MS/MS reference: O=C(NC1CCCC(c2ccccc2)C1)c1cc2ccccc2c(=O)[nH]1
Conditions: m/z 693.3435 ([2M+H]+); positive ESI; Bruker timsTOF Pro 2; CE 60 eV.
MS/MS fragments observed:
81.0698/7; 91.0545/21; 117.0705/3; 144.0451/15; 159.1174/8; 171.0558/3; 172.0401/100; 189.0668/47; 347.1752/11
Collision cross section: 279.3
